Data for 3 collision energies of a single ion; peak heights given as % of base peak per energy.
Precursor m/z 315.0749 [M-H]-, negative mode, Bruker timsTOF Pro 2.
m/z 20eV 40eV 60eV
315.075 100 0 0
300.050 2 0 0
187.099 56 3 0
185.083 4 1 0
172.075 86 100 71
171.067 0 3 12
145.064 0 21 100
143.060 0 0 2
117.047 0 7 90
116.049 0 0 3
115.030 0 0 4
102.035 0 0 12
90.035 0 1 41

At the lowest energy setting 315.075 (C15H15N4S2-) is the base peak; at the highest, 145.064 (C8H7N3-) is.
FRAGMENTS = 187.099 C10H11N4-, 172.075 C9H8N4-, 171.067 C9H7N4-, 145.064 C8H7N3-, 102.035 C7H4N-, 90.035 C6H4N-
FORMULA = C15H16N4S2
NAME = 3-(5-methyl-1H-1,2,4-triazol-3-yl)-N-{[5-(methylsulfanyl)thiophen-2-yl]methyl}aniline
SMILES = CSc1ccc(CNc2cccc(-c3n[nH]c(C)n3)c2)s1
